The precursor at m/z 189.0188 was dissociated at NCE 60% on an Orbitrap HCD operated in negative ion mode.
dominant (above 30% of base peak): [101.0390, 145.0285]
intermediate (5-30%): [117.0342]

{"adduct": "[M-H]-", "neutral_mass": "190.0266", "formula": "C10H6O4", "neutral_losses": "CO2 (carbon dioxide) to 145.0285", "smiles": "O=C(O)c1cc(=O)c2ccccc2o1", "name": "chromocarb"}
